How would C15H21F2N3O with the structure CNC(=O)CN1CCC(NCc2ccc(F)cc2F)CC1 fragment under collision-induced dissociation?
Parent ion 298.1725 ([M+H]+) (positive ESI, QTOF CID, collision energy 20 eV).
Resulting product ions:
{298.1731, 100} "C15H22F2N3O+"
{239.1359, 4} "C13H17F2N2+"
{155.1188, 90} "C8H15N2O+"
{124.0760, 3} "C7H10NO+"
{101.0714, 10} "C4H9N2O+"
{96.0815, 25} "C6H10N+"
{84.0813, 2} "C5H10N+"
Ion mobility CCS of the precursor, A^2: 165.8
